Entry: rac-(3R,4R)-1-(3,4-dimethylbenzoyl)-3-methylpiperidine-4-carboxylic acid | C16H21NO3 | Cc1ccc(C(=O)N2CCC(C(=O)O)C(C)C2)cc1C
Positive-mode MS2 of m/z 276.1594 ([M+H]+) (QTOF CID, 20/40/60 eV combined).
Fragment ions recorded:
strong (>30%): 105.0704 [C8H9+] 133.0652 [C9H9O+]
medium (5-30%): 77.0387 [C6H5+] 79.0545 [C6H7+] 103.0545 [C8H7+] 276.1602 [C16H22NO3+]
weak (<5%): 126.0926 [C7H12NO+]
CCS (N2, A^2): 166.6
